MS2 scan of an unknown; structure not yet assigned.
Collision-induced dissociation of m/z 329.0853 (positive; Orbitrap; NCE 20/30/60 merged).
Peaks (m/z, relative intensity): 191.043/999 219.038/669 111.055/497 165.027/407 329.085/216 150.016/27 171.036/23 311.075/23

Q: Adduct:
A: [M+H]+
Q: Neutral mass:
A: 328.0783
Q: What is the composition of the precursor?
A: C13H12F3N4O3+
Q: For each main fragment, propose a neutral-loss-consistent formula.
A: 219.038 C8H6F3N2O2+, 191.043 C7H6F3N2O+, 165.027 C5H4F3N2O+, 111.055 C5H7N2O+
Q: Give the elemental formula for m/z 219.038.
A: C8H6F3N2O2+
Q: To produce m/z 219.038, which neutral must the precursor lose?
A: C5H6N2O
Q: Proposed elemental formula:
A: C13H11F3N4O3
Q: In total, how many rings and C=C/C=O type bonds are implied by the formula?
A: 9
Q: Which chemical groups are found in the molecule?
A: amide; phenol; pyridine; trifluoromethyl
Q: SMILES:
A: CC(C(=O)Nc1ncccc1O)n1nc(C(F)(F)F)ccc1=O
